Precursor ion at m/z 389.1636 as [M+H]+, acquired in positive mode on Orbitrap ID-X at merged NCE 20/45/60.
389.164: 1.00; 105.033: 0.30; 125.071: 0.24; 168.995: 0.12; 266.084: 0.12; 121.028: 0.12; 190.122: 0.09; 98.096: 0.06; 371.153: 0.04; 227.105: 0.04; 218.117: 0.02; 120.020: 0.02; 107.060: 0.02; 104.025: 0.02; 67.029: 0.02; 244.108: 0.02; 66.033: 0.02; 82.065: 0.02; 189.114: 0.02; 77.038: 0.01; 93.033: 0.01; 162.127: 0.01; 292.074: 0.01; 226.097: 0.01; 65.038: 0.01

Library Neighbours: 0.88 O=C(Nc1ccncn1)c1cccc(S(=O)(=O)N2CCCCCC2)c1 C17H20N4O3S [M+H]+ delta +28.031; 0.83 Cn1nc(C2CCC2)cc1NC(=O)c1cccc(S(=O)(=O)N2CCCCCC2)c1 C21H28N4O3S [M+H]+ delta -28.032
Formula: C19H24N4O3S
Fragments: 266.084 C13H16NO3S+, 168.995 C7H5O3S+, 105.033 C7H5O+
Diagnostic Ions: 105.033 = benzoyl
Smiles: Cc1cc(C)nc(NC(=O)c2cccc(S(=O)(=O)N3CCCCCC3)c2)n1
